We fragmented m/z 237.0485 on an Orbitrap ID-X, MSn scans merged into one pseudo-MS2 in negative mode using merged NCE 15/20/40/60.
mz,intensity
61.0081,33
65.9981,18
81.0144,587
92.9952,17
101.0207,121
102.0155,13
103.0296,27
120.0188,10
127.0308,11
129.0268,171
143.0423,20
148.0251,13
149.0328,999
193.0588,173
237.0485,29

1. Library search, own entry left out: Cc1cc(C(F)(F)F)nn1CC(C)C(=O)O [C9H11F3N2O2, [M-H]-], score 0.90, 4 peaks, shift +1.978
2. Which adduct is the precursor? [M-H]-
3. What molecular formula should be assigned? C8H9F3N2O3
4. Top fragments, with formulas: 193.0588 C7H8F3N2O-; 149.0328 C5H4F3N2-; 129.0268 C5H3F2N2-
5. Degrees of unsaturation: 4
6. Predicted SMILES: Cc1nn(CCO)c(C(F)(F)F)c1C(=O)O
